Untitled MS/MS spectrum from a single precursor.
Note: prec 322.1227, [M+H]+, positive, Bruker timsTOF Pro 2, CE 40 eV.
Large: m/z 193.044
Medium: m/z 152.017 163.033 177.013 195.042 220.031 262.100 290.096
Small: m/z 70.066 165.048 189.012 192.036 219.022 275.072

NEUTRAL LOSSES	CH4O (methanol) to 290.096
DIAGNOSTIC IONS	70.066 = pyrrolinium (proline/pyrrolidine immonium)
FORMULA	C15H19N3O3S
RDBE	8
SMILES	COCc1nc(OC)c2c(C)c(C(=O)N3CCCC3)sc2n1
